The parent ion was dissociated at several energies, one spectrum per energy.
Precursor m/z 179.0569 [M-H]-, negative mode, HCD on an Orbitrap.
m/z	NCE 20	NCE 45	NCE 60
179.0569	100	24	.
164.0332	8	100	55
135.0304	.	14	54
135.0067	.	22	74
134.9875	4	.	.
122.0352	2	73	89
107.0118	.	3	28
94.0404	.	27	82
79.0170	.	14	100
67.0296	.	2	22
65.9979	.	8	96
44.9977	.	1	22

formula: C7H8N4O2
class: Imidazopyrimidines / Purines and purine derivatives
np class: Alkaloids > Pseudoalkaloids > Purine alkaloids
smiles: Cn1c(=O)c2[nH]cnc2n(C)c1=O
name: theophylline
